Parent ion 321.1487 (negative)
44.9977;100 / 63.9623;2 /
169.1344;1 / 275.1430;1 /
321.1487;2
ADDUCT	[M+HCOO]-
NEUTRAL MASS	276.1508
CANDIDATE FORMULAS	C12H24N2O3S (-1.0 ppm), C10H18F2N6O (-1.9 ppm), C13H17FN6 (+2.3 ppm), C14H25ClO3 (+4.6 ppm); 8 CHNOPSFCl formulas within 5 ppm
FORMULA	C12H24N2O3S
SMILES	CCC1CN(S(=O)(=O)C(C)C)CCC1NC(C)=O
INSTRUMENT	Orbitrap ID-X, MSn scans merged into one pseudo-MS2
COLLISION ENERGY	merged NCE 15/20/40/60
